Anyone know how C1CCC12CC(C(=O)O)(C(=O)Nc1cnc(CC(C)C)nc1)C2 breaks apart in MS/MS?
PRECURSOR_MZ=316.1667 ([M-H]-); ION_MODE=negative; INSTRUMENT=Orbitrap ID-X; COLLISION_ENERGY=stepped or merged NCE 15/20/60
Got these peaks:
150.103 100 C8H12N3-
272.176 61 C16H22N3O-
107.048 36 C5H5N3-
316.167 3 C17H22N3O3-
109.028 2
